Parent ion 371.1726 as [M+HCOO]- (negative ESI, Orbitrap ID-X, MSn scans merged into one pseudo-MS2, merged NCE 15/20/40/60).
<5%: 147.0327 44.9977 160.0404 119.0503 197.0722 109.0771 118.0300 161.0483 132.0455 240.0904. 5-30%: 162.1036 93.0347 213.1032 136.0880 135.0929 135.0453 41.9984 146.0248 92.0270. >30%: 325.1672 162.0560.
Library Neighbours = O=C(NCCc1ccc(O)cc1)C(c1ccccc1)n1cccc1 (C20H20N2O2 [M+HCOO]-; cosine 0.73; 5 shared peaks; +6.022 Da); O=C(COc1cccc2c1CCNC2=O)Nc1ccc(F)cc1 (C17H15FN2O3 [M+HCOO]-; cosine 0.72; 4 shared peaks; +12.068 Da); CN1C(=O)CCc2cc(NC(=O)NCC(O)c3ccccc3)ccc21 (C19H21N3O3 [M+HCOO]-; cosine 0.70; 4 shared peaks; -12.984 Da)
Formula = C18H22N4O2
Fragments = 325.1672 C18H21N4O2-; 162.1036 C9H12N3-; 162.0560 C9H8NO2-; 136.0880 C7H10N3-; 135.0929 C8H11N2-; 135.0453 C8H7O2-; 93.0347 C6H5O-; 41.9984 CNO-
Neutral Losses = CH2O2 (formic acid from the adduct) to 325.1672
Smiles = CC(C)c1nccc(N2CCN(C(=O)c3cccc(O)c3)CC2)n1
